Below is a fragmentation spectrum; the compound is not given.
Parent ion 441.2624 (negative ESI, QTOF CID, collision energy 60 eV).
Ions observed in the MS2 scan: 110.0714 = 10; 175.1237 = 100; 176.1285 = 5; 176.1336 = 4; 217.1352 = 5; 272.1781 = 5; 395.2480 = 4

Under [M+HCOO]-, neutral M equals 441.2624 - 44.9982 = 396.2642 Da.
The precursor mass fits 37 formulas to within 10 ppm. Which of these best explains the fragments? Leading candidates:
C22H32N6O +1.1 ppm, 100%
C19H33FN6O2 -1.8 ppm, 100%
C20H37N4O2P -3.1 ppm, 100%
Parsimony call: C22H32N6O (+1.1 ppm, RDBE 10) beats C19H33FN6O2, which covers the fragments equally but needs more heteroatom kinds.
Working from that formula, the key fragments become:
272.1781 C16H22N3O-, loss of C7H11N3O2
217.1352 C13H17N2O-, loss of C10H16N4O2
176.1336 C11H16N2-, loss of C12H17N4O3
175.1237 C11H15N2-, loss of C12H18N4O3
110.0714 C5H8N3-, loss of C18H25N3O3
Candidate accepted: Cc1cc(N2CCCC(NC(=O)c3ccnc(N4CCCC(C)C4)c3)C2)n(C)n1, C22H32N6O.
